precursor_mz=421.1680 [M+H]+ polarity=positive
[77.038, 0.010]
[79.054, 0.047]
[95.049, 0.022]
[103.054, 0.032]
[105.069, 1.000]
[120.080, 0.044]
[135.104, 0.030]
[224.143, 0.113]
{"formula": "C23H24N4O2S", "smiles": "Cc1ccccc1CN(c1ccc(C(C)C)cc1)S(=O)(=O)c1cccn2cnnc12", "instrument": "Orbitrap ID-X", "collision_energy": "NCE 60%"}
